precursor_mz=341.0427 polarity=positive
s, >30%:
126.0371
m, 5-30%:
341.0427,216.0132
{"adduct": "[M+H]+", "formula": "C13H17BrN4S", "precursor_ion": "C13H18BrN4S+", "fragments": "216.0132 C7H11BrN3+; 126.0371 C6H8NS+", "smiles": "Cc1nc(C)c(CN2CC(Cn3cc(Br)cn3)C2)s1", "name": "5-({3-[(4-bromo-1H-pyrazol-1-yl)methyl]azetidin-1-yl}methyl)-2,4-dimethyl-1,3-thiazole", "instrument": "Orbitrap ID-X", "collision_energy": "NCE 30"}
